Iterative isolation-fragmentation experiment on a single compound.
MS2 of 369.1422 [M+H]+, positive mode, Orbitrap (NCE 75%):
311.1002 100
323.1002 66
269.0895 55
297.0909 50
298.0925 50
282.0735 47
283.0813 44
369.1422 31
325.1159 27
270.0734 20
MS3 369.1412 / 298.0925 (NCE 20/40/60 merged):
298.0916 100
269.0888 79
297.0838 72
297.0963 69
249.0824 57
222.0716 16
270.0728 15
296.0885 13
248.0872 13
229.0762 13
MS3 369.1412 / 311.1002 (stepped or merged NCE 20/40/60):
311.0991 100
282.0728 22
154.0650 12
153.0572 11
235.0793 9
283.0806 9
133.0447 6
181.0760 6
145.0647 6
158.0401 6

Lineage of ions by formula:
C21H19F2N2O2+, minus C4H7O gives C17H12F2N2O+
C21H19F2N2O2+, minus C3H6O gives C18H13F2N2O+
1. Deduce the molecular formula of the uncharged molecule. C21H18F2N2O2
2. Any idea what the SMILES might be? Oc1c(F)cc(-c2cnccc2-c2ccc(N3CCOCC3)cc2)cc1F
